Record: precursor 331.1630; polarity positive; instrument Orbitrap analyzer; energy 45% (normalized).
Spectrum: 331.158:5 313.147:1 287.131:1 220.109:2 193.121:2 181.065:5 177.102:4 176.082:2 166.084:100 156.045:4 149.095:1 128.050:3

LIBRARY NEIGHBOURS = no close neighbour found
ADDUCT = [M+H]+
FORMULA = C16H21F3N2O2
PRECURSOR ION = C16H22F3N2O2+
FRAGMENTS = 177.102 C10H13N2O+, 166.084 C7H11F3N+
SMILES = CCOc1ccc(NC(=O)CN2CCC(C(F)(F)F)CC2)cc1
